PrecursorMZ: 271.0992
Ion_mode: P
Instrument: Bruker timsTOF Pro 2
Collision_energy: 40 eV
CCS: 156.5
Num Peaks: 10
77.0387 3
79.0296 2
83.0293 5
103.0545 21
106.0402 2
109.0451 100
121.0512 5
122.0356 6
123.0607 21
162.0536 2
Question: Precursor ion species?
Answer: [M+H]+
Question: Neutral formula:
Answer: C14H11FN4O
Question: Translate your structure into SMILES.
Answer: Fc1ccc(CCc2nc(-c3cnccn3)no2)cc1
